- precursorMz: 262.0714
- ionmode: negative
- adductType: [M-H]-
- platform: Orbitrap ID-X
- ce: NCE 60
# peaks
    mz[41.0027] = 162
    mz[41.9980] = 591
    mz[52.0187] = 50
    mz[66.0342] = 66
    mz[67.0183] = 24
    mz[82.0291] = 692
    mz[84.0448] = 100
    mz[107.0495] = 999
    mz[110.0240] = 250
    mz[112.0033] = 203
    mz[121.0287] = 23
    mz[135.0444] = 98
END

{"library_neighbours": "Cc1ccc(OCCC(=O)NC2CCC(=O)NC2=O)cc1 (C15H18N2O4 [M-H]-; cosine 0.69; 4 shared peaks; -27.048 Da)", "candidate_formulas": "C8H14ClN5O3 (+0.6 ppm), C11H15F2NO2S (-1.8 ppm), C13H13NO5 (-2.6 ppm), C9H9F4N5 (-2.8 ppm); 8 CHNOPSFCl formulas within 5 ppm", "formula": "C13H13NO5", "fragments": "107.0495 C7H7O-; 82.0291 C4H4NO-; 41.9980 CNO-", "smiles": "O=C(O)C1CCC(=O)N1C(=O)OCc1ccccc1"}
